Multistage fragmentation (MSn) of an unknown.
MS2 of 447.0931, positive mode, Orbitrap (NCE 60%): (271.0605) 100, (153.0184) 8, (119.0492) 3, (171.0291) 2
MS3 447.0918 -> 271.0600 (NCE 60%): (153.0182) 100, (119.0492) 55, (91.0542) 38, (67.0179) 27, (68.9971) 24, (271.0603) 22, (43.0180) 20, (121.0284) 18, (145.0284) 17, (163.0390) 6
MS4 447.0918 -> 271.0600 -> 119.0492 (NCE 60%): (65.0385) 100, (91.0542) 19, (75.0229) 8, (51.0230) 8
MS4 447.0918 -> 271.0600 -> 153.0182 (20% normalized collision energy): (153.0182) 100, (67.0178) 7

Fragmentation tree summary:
C21H19O11+ -(C6H8O6)-> C15H11O5+ -(C7H4O4)-> C8H7O+
Which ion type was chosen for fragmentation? [M+H]+. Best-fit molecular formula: C21H18O11. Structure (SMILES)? O=C(O)C1OC(Oc2cc(O)c3c(=O)cc(-c4ccc(O)cc4)oc3c2)C(O)C(O)C1O. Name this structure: apigenin-7-O-glucuronide. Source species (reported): Tanacetum parthenium, Scutellaria baicalensis, Scutellaria albida and others.
